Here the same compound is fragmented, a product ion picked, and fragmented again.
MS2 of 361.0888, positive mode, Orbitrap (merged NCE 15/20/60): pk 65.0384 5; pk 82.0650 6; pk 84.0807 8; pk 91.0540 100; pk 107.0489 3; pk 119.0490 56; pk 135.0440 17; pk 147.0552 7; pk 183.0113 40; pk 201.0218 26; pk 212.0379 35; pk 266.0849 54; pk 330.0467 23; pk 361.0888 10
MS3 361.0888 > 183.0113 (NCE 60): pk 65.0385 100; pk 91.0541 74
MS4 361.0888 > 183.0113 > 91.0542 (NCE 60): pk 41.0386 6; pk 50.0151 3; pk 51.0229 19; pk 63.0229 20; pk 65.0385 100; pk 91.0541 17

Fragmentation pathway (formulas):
C14H21N2O5S2+ -(C6H14N2O2S)-> C8H7O3S+ -(CO3S)-> C7H7+
adduct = [M+H]+
formula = C14H20N2O5S2
smiles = CNS(=O)(=O)C1CCN(S(=O)(=O)c2cccc3c2OCC3)CC1
